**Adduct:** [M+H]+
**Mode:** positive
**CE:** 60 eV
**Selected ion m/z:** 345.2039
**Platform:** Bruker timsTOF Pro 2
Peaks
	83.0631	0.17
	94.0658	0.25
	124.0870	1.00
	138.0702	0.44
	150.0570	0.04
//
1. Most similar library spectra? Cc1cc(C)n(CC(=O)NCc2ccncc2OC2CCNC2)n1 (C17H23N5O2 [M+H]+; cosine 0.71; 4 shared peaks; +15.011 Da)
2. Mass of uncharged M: 344.1961
3. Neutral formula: C17H24N6O2
4. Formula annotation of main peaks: 124.0870 C6H10N3+, 94.0658 C6H8N+
5. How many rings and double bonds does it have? 9
6. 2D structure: Cc1cc(N2CCC(N3CCN(Cc4ccon4)CC3)C2=O)n(C)n1
